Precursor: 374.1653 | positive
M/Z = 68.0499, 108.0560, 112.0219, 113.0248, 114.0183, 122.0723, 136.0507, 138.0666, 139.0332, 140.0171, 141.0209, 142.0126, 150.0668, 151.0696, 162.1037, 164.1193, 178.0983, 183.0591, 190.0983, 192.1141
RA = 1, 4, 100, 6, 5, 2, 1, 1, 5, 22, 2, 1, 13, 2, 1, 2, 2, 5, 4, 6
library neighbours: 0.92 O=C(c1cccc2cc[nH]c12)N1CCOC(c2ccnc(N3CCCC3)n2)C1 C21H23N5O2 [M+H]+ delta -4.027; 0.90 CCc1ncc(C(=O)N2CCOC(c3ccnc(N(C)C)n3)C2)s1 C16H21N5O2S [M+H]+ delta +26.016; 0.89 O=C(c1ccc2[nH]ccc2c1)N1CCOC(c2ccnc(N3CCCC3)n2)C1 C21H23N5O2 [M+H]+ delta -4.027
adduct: [M+H]+
formula: C18H23N5O2S
fragments: 192.1141 C10H14N3O+; 183.0591 C8H11N2OS+; 150.0668 C7H8N3O+; 140.0171 C6H6NOS+; 112.0219 C5H6NS+
smiles: c1(C2CN(C(=O)c3cnc(CC)s3)CCO2)ccnc(N2CCCC2)n1
instrument: Bruker timsTOF Pro 2
collision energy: 60 eV
ccs: 192.7
